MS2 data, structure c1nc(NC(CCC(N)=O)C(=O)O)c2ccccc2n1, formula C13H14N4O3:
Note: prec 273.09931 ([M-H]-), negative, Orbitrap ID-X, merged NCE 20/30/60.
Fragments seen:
41.99800 5
117.04485 40
142.03981 3
143.06043 2
144.05579 100
157.07601 6
184.08707 11
186.10252 2
211.09779 41
212.08178 23
229.10789 87
255.08716 25
273.09736 28
